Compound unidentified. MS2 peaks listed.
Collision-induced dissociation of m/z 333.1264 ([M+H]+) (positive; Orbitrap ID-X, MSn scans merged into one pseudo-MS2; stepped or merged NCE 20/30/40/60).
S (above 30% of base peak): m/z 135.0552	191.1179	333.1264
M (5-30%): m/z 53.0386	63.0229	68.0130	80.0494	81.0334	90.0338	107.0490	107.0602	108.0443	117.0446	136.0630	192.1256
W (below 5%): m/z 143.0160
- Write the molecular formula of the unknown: C17H20N2O3S
- Functional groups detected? sulfonamide; benzene ring
- Report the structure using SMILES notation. CCCCOc1ccc(C=NNS(=O)(=O)c2ccccc2)cc1
